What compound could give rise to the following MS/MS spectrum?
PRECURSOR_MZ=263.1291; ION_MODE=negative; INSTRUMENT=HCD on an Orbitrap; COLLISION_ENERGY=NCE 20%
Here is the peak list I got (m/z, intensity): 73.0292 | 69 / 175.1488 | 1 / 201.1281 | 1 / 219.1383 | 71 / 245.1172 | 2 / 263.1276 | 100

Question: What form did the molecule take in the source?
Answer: [M-H]-
Question: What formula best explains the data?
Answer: C15H20O4
Question: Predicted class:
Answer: Prenol lipids / Terpene lactones
Question: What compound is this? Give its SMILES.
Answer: C1CC2C(C=C(C)CCC=C1C(=O)O)OC(=O)C2C
